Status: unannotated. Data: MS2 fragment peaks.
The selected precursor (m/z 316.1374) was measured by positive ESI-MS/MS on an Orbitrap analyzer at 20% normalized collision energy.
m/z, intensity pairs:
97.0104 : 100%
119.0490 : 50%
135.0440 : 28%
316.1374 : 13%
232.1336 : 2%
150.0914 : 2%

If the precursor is [M+H]+, then M = 316.1374 - 1.0073 = 315.1301 Da.
Formula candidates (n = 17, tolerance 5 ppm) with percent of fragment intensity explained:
C11H21N7S2 +0.4 ppm, 56%
C15H22FNO3S -1.0 ppm, 100%
C9H23FN5O2PS +2.3 ppm, 56%
C18H21NO2S +2.6 ppm, 100%
C8H19F2N7O2S +3.9 ppm, 57%
Coverage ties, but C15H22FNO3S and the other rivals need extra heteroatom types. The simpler C18H21NO2S is right (+2.6 ppm; RDBE 9).
Can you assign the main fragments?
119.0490 C8H7O+, loss of C10H15NOS
97.0104 C5H5S+, loss of C13H17NO2
Interpreted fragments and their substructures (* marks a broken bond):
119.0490 *C(=O)c1ccccc1C
97.0104 *Cc1cccs1
Solution: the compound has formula C18H21NO2S and SMILES Cc1ccccc1C(=O)N(Cc1cccs1)C1CCOCC1.
